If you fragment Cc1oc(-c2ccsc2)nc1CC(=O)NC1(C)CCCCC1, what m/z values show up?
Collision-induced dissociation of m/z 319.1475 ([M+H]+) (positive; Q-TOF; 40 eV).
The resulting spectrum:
97.1017:4 110.0064:10 110.9914:5 178.0325:100 206.0273:33 223.0540:6
CCS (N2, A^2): 181.4
